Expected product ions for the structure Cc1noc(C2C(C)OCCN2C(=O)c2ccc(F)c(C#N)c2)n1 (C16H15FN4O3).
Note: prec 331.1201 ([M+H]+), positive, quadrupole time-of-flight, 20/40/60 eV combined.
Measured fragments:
strong (>30%): 148.0199 [C8H3FNO+] 247.0887 [C13H12FN2O2+]
medium (5-30%): 100.0187 [C7H2N+] 120.0248 [C7H3FN+] 148.0318
weak (<5%): 100.0764 [C5H10NO+] 331.1209 [C16H16FN4O3+]
